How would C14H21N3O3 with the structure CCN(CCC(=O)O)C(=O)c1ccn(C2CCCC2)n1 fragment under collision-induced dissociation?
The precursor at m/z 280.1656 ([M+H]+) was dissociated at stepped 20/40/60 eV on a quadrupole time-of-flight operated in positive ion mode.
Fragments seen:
strong (>30%): 163.0873 [C9H11N2O+] 95.0250 [C4H3N2O+] 280.1660 [C14H22N3O3+]
medium (5-30%): 220.1453 [C12H18N3O+] 262.1560 [C14H20N3O2+] 181.0980
weak (<5%): 190.1345 [C11H16N3+] 208.1451 [C11H18N3O+]
CCS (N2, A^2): 166.4
